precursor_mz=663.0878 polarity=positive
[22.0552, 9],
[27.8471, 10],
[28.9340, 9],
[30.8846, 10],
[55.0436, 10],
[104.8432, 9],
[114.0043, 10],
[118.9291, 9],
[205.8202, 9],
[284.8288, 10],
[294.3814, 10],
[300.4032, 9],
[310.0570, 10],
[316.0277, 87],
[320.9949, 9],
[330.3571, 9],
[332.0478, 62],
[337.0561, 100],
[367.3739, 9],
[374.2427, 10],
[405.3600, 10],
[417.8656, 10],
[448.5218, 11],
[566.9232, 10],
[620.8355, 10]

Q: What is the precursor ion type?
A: [2M+H]+
Q: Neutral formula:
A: C12H14ClN3O4S
Q: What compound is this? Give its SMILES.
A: c1(S(=O)(=O)N2C3CCC2C(C(=O)O)C3)cc(Cl)cnc1N
Q: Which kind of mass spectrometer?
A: Bruker timsTOF Pro 2
Q: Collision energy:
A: 40 eV
Q: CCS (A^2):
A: 228.4
